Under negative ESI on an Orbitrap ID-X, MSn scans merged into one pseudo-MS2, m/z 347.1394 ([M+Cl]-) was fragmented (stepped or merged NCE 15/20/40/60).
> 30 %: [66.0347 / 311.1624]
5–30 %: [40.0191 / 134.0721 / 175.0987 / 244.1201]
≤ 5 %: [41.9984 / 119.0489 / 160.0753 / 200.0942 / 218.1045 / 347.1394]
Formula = C16H20N6O
Fragments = 311.1624 C16H19N6O-; 244.1201 C12H14N5O-; 175.0987 C9H11N4-; 160.0753 C8H8N4-; 66.0347 C4H4N-; 41.9984 CNO-; 40.0191 C2H2N-
Smiles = Cc1nn(C)c(C)c1-c1cc(C(=O)NCCn2cccc2)[nH]n1
